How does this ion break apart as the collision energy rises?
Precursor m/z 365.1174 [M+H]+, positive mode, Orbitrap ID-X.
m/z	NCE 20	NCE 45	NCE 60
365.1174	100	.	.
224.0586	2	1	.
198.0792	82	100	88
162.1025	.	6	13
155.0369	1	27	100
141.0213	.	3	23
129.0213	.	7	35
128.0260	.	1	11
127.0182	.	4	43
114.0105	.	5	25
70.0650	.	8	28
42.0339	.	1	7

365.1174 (C17H19ClFN4O2+) dominates at low energy and 155.0369 (C7H8ClN2+) at high energy.
Suggest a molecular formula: C17H18ClFN4O2. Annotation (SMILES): COc1ccc(NC(=O)N2CCN(c3ccncc3Cl)CC2)cc1F.
